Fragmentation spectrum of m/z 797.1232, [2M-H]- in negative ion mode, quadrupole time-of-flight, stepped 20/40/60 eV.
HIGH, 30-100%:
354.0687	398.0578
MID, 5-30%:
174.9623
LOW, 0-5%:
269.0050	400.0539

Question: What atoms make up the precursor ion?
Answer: C32H35Cl2N6O10S2-
Question: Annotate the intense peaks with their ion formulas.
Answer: 174.9623 C6H4ClO2S-
Question: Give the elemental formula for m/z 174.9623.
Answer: C6H4ClO2S-
Question: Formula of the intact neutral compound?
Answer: C16H18ClN3O5S
Question: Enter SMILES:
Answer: Cc1c(NS(=O)(=O)c2ccc(C(=O)O)cc2Cl)cnn1C1CCOCC1
